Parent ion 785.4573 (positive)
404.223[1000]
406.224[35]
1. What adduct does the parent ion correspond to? [2M+Na]+
2. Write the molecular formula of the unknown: C21H35NO3S
3. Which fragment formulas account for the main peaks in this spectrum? 404.223 C21H35NNaO3S+
4. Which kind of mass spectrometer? Bruker timsTOF Pro 2
5. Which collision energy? 40 eV
6. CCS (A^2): 283.7
